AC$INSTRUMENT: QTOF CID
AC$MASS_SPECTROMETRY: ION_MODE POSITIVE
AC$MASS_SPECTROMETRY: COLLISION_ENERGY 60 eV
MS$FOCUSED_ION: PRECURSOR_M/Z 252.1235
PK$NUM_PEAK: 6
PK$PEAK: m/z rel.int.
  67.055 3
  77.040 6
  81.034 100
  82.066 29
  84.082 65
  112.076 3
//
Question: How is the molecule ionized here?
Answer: [M+H]+
Question: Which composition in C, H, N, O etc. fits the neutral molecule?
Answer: C13H17NO4
Question: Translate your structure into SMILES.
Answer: CC1(C(=O)O)CCN(C(=O)CCc2ccco2)C1
Question: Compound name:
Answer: 1-[3-(furan-2-yl)propanoyl]-3-methylpyrrolidine-3-carboxylic acid
